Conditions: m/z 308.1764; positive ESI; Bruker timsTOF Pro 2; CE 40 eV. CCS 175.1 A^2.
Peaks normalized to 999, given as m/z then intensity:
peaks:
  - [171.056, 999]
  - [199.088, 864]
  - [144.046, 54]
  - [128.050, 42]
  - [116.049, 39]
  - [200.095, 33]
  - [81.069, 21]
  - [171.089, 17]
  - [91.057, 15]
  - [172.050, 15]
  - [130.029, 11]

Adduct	[M+H-H2O]+
Formula	C19H23N3O2
Smiles	c1ccc(-c2c(C(=O)N3CCC(O)(C4CC4)C3)cnn2CC)cc1
